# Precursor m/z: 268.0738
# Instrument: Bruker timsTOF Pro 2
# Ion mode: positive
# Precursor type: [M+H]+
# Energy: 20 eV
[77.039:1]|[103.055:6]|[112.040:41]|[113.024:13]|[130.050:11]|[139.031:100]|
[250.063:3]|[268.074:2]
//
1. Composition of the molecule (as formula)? C13H14ClNO3
2. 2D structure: CC(NC(=O)C1CC1C(=O)O)c1ccccc1Cl
